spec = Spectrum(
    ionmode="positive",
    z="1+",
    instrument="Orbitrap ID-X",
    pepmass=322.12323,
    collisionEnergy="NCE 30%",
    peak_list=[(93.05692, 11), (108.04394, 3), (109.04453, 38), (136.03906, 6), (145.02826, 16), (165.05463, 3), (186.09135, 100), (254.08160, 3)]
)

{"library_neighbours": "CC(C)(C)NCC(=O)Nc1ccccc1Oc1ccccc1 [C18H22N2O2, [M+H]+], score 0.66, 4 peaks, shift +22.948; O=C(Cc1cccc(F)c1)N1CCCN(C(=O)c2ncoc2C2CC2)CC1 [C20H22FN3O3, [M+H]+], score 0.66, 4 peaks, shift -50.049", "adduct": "[M+H]+", "neutral_mass": "321.1165", "formula": "C20H16FNO2", "precursor_ion": "C20H17FNO2+", "fragments": "186.09135 C12H12NO+; 109.04453 C7H6F+; 93.05692 C6H7N+", "diagnostic_ions": "109.04453 = fluorobenzyl", "groups": "amide, benzene ring, aryl fluoride", "smiles": "O=C(Cc1cccc(F)c1)Nc1ccccc1Oc1ccccc1"}
